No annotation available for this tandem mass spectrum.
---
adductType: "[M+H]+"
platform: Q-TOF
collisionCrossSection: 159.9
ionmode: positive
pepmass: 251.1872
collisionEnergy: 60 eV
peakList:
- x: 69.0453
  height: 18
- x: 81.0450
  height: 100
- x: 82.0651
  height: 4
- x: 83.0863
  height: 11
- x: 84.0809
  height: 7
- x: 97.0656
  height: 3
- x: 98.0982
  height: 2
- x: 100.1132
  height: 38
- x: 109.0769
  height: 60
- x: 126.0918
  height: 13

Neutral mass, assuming [M+H]+: 251.1872 - 1.0073 = 250.1799 Da.
10 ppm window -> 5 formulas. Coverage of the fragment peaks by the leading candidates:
C13H22N4O +2.2 ppm, 100%
C10H23FN4O2 -2.3 ppm, 46%
C11H27N2O2P -4.4 ppm, 46%
Going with C13H22N4O here - most fragments fit it, +2.2 ppm off, RDBE 5.
Candidate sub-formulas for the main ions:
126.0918 C7H12NO+, loss of C6H11N3
109.0769 C6H9N2+, loss of C7H14N2O
100.1132 C6H14N+, loss of C7H9N3O
81.0450 C4H5N2+, loss of C9H18N2O
69.0453 C3H5N2+, loss of C10H18N2O
Bond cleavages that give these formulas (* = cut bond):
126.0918 *C(=O)N1CCC(C)CC1
109.0769 *CCCn1cccn1
100.1132 *N1CCC(C)CC1
81.0450 *Cn1cccn1
Everything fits CC1CCN(C(=O)NCCCn2cccn2)CC1, a C13H22N4O molecule.
